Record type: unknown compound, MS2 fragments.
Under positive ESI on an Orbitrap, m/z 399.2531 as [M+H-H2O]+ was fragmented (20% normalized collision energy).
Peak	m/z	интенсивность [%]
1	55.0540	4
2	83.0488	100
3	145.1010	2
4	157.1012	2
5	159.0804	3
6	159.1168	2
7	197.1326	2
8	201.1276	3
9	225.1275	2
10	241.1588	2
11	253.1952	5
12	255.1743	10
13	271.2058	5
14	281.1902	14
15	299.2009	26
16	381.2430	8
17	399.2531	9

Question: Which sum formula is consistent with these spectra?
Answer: C25H36O5
Question: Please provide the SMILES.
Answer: CC(C)=CCCC1(C)C=CC(OC(=O)C=C(C)C)C(C)(O)C=CC(=O)C(CO)=CC1
Question: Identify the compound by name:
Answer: vibsanin B
Question: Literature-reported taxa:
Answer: Viburnum odoratissimum, Viburnum suspensum
